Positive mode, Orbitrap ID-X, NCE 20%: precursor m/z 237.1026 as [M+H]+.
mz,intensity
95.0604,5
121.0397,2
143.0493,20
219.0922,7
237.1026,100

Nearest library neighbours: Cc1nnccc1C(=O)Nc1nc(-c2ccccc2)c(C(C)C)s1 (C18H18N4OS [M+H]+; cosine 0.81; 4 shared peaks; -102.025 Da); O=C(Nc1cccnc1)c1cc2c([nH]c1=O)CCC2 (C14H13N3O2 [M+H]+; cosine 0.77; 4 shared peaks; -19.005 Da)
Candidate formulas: C7H14ClFN6 (+0.3 ppm), C15H12N2O (+1.5 ppm), C12H13FN2O2 (-3.3 ppm); 5 CHNOPSFCl formulas within 5 ppm
Deduce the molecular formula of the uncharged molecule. C15H12N2O
Main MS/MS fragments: 219.0922 C15H11N2+, 143.0493 C10H7O+, 95.0604 C5H7N2+
What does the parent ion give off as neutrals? H2O (water) to 219.0922
How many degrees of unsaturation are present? 11
Any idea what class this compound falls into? Organoheterocyclic compounds > Imidazopyridines > Imidazopyridinones
What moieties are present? benzene ring
Structure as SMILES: O=C1N=C2C=CC=CN2C12Cc1ccccc1C2
